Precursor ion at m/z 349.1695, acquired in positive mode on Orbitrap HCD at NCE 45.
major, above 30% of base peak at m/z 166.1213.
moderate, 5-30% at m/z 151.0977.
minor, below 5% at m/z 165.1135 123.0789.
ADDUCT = [M+H]+
FORMULA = C17H24N4O2S
SMILES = Cc1cc(C)c(S(=O)(=O)Nc2c(C)nc(N(C)C)nc2C)cc1C
